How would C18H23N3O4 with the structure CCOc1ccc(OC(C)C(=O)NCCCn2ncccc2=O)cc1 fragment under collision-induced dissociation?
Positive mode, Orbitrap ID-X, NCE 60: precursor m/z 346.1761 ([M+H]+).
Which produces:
DOMINANT (>30%) | 97.040 [C4H5N2O+]; 112.077 [C6H10NO+]; 113.084 [C6H11NO+]; 137.072 [C7H9N2O+]
INTERMEDIATE (5-30%) | 55.018 [C3H3O+]; 56.050 [C3H6N+]; 57.058 [C3H7N+]; 81.070 [C6H9+]; 84.045 [C4H6NO+]; 84.081 [C5H10N+]; 91.055 [C7H7+]; 109.040 [C5H5N2O+]; 109.066 [C7H9O+]; 127.051; 137.060 [C8H9O2+]; 165.093 [C10H13O2+]
